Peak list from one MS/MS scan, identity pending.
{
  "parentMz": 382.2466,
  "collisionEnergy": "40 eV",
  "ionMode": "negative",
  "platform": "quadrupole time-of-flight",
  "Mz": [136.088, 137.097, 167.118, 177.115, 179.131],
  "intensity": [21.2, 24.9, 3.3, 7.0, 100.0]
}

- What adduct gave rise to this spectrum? [M+HCOO]-
- What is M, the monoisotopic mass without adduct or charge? 337.2478
- Give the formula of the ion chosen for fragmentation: C18H32N5O4-
- What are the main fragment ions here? 179.131 C9H15N4-, 177.115 C9H13N4-, 167.118 C9H15N2O-, 136.088 C7H10N3-
- m/z 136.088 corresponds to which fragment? C7H10N3-
- Precursor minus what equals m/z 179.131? C9H17NO4
- Which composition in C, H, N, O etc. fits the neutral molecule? C17H31N5O2
- Degree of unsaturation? 5
- Functional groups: methoxy, urea
- Structure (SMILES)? CCC(CC)(CNC(=O)N1CCn2c(C(C)C)nnc2C1C)OC
